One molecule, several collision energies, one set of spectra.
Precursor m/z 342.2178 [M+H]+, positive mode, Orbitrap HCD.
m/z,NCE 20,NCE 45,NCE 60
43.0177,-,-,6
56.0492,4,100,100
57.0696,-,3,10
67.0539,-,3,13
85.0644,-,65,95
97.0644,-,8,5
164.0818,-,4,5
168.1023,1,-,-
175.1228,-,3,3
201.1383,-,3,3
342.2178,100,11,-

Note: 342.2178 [C20H28N3O2+] is the top peak at low CE, replaced by 56.0492 [C3H6N+] once the energy is high.
formula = C20H27N3O2
smiles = n1c(C(C)(C)C)n(C2CN(C(=O)C3CCCCO3)C2)c2ccccc12
